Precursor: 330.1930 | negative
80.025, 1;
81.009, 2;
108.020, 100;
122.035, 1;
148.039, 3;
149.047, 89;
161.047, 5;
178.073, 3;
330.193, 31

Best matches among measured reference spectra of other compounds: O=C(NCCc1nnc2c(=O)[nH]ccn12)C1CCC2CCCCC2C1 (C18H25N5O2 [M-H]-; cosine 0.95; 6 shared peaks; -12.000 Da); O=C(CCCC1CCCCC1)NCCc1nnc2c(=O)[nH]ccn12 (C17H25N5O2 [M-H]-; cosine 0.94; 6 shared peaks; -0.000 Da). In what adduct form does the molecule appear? [M-H]-. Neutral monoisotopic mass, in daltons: 331.2008. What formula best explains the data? C17H25N5O2. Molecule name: (1r,4r)-N-(2-{8-oxo-7H,8H-[1,2,4]triazolo[4,3-a]pyrazin-3-yl}ethyl)-4-(propan-2-yl)cyclohexane-1-carboxamide. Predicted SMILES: CC(C)C1CCC(C(=O)NCCc2nnc3c(=O)[nH]ccn23)CC1. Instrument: Bruker timsTOF Pro 2. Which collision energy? 40 eV. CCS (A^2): 195.0.
